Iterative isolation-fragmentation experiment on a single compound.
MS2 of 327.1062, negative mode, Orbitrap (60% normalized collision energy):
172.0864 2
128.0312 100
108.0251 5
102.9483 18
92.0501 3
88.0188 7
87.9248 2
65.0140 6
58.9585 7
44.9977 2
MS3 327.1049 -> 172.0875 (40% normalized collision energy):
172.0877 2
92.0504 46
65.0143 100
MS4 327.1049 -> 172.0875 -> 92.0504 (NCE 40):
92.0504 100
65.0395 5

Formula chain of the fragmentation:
C17H13F2N4O- -(C7H3F2NO)-> C10H10N3- -(C4H4N2)-> C6H6N-
ADDUCT: [M-H]-
FORMULA: C17H14F2N4O
SMILES: Cc1cc(NC(=O)Nc2ccc(F)c(F)c2)n(-c2ccccc2)n1
